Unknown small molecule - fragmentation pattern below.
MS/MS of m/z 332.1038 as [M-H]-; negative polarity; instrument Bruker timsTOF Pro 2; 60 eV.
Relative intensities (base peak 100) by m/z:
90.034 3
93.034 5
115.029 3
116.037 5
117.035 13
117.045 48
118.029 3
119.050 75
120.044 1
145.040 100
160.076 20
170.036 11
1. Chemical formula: C19H15N3O3
2. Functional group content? amide, benzene ring, furan
3. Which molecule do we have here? N-[(1S)-1-(1-benzofuran-2-yl)ethyl]-4-oxo-1,4-dihydrocinnoline-3-carboxamide
4. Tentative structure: CC(NC(=O)c1n[nH]c2ccccc2c1=O)c1cc2ccccc2o1
